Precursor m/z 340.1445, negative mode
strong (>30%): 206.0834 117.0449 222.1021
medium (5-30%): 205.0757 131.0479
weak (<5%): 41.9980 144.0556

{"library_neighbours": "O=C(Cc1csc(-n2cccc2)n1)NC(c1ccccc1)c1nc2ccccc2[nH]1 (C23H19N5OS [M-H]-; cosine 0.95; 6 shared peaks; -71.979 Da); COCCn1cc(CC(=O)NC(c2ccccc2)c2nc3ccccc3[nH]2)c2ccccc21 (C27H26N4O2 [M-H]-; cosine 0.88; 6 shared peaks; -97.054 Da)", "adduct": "[M-H]-", "formula": "C22H19N3O", "fragments": "222.1021 C14H12N3-, 206.0834 C14H10N2-, 117.0449 C7H5N2-", "smiles": "O=C(Cc1ccccc1)NC(c1ccccc1)c1nc2ccccc2[nH]1", "instrument": "Orbitrap ID-X", "collision_energy": "NCE 60"}
